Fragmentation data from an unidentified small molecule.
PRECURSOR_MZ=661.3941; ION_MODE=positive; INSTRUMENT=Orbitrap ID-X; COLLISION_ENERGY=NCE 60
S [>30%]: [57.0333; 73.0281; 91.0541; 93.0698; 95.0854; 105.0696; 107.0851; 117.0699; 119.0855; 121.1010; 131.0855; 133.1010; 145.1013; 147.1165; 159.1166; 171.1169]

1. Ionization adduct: [M+H]+
2. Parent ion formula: C37H57O10+
3. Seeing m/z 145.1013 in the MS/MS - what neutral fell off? C26H44O10
4. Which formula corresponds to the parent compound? C37H56O10
5. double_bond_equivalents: 10
6. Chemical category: Steroids and steroid derivatives / Cycloartanols and derivatives
7. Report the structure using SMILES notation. CC1(C)C(OC2OCC(O)C(O)C2O)CCC23CC24CC(OC(C)=O)C2(C)C5C(C)CC6(OCC7(C)OC76)OC5CC2(C)C4CCC13
8. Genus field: Actaea
